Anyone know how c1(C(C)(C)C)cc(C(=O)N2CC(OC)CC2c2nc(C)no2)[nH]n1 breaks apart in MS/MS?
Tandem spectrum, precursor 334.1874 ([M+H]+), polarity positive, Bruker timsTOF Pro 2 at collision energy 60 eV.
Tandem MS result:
151.087(100) C8H11N2O+
136.064(17)
108.069(15) C6H8N2+
95.025(6) C4H3N2O+
Collision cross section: 180.5
